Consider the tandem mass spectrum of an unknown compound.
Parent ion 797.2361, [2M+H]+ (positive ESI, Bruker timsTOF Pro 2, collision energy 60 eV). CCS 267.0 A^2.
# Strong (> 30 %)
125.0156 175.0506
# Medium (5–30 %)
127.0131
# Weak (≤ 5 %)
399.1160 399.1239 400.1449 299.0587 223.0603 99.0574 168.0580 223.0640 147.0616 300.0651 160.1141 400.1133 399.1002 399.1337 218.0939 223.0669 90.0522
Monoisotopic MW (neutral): 398.1146
Which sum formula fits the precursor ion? C40H39Cl2N8O6+
Major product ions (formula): 175.0506 C9H7N2O2+, 125.0156 C7H6Cl+
What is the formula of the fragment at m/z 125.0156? C7H6Cl+
What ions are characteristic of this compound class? 125.0156 = chlorobenzyl
Based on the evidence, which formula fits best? C20H19ClN4O3
Double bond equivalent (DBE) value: 13
Substructures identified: amide, lactam, benzene ring, piperazine, imidazole, aryl chloride
Annotated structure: Cn1c(=O)[nH]c2ccc(C(=O)N3CCN(Cc4ccc(Cl)cc4)C(=O)C3)cc21
